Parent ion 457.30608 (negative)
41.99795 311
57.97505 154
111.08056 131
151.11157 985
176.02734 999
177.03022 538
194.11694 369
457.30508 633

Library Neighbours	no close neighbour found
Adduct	[M-H]-
Neutral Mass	458.3145
Candidate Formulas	C27H42N2O4 (-2.4 ppm), C18H44FN6O4P (-2.6 ppm), C19H43FN4O7 (+3.9 ppm), C20H42ClF3N6 (+4.8 ppm); 28 CHNOPSFCl formulas within 5 ppm
Formula	C27H42N2O4
Fragments	194.11694 C11H16NO2-; 151.11157 C10H15O-; 41.99795 CNO-
Class	Lipids and lipid-like molecules > Prenol lipids > Monoterpenoids
Smiles	C(=O)(NCCCCCNC(=O)C12CCC(C)(C(=O)C1)C2(C)C)C12CCC(C)(C(=O)C1)C2(C)C
Instrument	Orbitrap ID-X
Collision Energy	NCE 20/60 merged
